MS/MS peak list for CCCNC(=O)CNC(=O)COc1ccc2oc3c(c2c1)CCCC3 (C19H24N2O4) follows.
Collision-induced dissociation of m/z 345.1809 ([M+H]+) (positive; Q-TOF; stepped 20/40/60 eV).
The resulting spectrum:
mz,intensity
72.0813,5
91.0548,8
115.0546,11
117.1026,7
128.0627,16
129.1026,17
143.0497,15
145.0650,3
145.1016,5
160.0524,4
171.0812,86
173.0971,19
199.0876,4
201.0917,100
229.0867,36
240.1026,4
258.1129,79
286.1081,22
327.1711,6
345.1820,10
